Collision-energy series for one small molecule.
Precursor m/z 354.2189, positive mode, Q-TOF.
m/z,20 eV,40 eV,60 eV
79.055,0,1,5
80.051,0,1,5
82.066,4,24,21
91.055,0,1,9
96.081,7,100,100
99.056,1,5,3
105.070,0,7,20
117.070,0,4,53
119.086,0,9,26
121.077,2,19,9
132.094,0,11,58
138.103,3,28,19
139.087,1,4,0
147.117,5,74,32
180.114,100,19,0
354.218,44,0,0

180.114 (C9H14N3O+) is most intense at low collision energy but is overtaken by 96.081 (C6H10N+) at high collision energy.
Ion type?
[M+H]+
Formula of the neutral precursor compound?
C21H27N3O2
Structure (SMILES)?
c1(C23CCC2CCN3C(=O)Cc2ccc(C(C)(C)C)cc2)nnc(C)o1
